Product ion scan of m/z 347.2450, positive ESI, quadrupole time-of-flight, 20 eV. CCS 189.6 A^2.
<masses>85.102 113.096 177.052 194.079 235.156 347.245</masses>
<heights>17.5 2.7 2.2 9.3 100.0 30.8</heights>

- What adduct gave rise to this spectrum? [M+H]+
- If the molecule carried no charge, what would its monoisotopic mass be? 346.2369
- Best-fit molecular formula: C19H30N4O2
- Total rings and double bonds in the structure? 7
- Deduced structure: CCCC(CC)C(=O)N1CCC(NC(=O)c2cncnc2C(C)C)C1
- Which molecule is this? N-[(3S)-1-(2-ethylpentanoyl)pyrrolidin-3-yl]-4-(propan-2-yl)pyrimidine-5-carboxamide
